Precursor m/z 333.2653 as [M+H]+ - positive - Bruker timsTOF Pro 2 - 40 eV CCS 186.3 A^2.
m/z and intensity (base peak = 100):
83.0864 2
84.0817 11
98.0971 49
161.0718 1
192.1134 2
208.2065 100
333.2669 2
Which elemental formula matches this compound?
C19H32N4O
Report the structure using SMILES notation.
CNC(=O)c1ccn(C2CCCN(CCC3CCCCCC3)C2)n1
Exam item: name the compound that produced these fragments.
1-[1-(2-cycloheptylethyl)piperidin-3-yl]-N-methyl-1H-pyrazole-3-carboxamide
